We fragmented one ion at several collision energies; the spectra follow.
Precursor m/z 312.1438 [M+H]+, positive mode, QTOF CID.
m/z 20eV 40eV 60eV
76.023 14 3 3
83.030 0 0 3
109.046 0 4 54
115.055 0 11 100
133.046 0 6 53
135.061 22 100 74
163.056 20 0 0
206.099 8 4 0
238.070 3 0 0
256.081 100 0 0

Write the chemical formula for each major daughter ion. 256.081 C12H15FNO2S+; 163.056 C10H8FO+; 135.061 C9H8F+; 133.046 C9H6F+; 109.046 C7H6F+; 76.023 C2H6NS+. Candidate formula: C16H22FNO2S. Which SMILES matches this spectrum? CC(C)(C)S(=O)CCNC(=O)C1(c2ccc(F)cc2)CC1.
